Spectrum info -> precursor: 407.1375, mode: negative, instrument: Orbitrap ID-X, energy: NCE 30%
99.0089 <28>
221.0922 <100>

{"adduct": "[M+Cl]-", "formula": "C20H24N2O5", "fragments": "221.0922 C11H13N2O3-", "rdbe": "10", "class": "Pyridinecarboxylic acids and derivatives", "name": "3-Pyridinecarboxylic acid, 1,4-dihydro-6-(hydroxyphenylmethyl)-1-[2-[(3-methyl-1-oxobutyl)amino]ethyl]-4-oxo-", "smiles": "CC(C)CC(=O)NCCn1cc(C(=O)O)c(=O)cc1C(O)c1ccccc1"}
